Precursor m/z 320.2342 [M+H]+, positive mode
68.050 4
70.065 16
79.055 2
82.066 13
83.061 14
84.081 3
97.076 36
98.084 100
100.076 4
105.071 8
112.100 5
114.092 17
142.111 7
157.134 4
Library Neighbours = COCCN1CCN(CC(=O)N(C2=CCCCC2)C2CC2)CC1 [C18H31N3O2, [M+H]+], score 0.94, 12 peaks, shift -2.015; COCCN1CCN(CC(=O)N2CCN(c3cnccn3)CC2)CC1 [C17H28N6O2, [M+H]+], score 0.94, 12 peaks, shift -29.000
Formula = C18H29N3O2
Fragments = 114.092 C6H12NO+; 98.084 C5H10N2+; 97.076 C5H9N2+
Smiles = COCCN1CCN(CCC(=O)NC(C)c2ccccc2)CC1
Name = 3-[4-(2-methoxyethyl)piperazin-1-yl]-N-(1-phenylethyl)propanamide
Instrument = Bruker timsTOF Pro 2
Collision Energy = 60 eV
Ccs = 185.6
